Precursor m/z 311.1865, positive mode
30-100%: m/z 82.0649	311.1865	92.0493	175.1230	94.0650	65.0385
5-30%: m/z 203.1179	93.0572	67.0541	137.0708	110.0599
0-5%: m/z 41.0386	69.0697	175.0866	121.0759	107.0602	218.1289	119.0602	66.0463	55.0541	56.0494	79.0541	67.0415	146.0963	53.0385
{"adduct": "[M+H]+", "formula": "C18H22N4O", "fragments": "203.1179 C12H15N2O+; 175.1230 C11H15N2+; 94.0650 C6H8N+; 93.0572 C6H7N+; 92.0493 C6H6N+; 82.0649 C5H8N+; 67.0541 C5H7+; 65.0385 C5H5+", "smiles": "O=c1ccc(C2CC2)nn1C1CCN(Cc2cccnc2)CC1", "instrument": "Orbitrap ID-X, MSn scans merged into one pseudo-MS2", "collision_energy": "stepped or merged NCE 20/30/40/60"}
